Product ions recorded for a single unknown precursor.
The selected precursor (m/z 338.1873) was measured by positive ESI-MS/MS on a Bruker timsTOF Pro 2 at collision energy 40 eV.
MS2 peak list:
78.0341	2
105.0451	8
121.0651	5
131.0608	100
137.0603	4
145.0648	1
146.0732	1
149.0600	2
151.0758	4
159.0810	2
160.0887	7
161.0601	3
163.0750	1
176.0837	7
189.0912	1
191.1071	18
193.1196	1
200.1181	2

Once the [M+H]+ adduct is accounted for, M = 338.1873 - 1.0073 = 337.1800 Da.
Of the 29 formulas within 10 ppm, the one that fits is C20H23N3O2 (+3.0 ppm, RDBE 11).
Top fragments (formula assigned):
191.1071 C12H15O2+, loss of C8H9N3
160.0887 C9H10N3+, loss of C11H14O2
151.0758 C9H11O2+, loss of C11H13N3
131.0608 C8H7N2+, loss of C12H17NO2
121.0651 C8H9O+, loss of C12H15N3O
The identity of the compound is COc1ccc(C2CCCN2Cc2cn3ccccc3n2)c(OC)c1, formula C20H23N3O2.
